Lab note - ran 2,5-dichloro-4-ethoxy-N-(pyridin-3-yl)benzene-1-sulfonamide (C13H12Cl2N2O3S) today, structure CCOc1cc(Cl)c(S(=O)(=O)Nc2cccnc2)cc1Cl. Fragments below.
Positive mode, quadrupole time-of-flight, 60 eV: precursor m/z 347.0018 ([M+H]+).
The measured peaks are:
67.0417 65
93.0449 20 <C5H5N2+>
94.0527 100 <C5H6N2+>
193.0293 3
CCS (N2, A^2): 179.4
